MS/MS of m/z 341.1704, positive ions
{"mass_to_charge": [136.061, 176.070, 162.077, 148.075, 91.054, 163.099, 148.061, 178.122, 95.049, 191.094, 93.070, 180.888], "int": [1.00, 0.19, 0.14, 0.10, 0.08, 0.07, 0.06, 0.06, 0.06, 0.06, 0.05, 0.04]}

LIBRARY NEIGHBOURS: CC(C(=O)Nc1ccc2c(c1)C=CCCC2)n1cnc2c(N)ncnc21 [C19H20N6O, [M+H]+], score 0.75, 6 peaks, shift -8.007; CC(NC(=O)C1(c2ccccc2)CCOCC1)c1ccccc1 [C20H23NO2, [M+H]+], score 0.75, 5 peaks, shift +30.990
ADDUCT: [M+H]+
FORMULA: C17H20N6O2
FRAGMENTS: 176.070 C10H10NO2+, 162.077 C7H8N5+, 148.075 C9H10NO+, 136.061 C5H6N5+, 91.054 C7H7+
DIAGNOSTIC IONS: 136.061 = protonated adenine
RDBE: 11
SMILES: COc1c(C)ccc(NC(=O)C(C)n2cnc3c(N)ncnc32)c1C
INSTRUMENT: Orbitrap ID-X
COLLISION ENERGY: NCE 60%
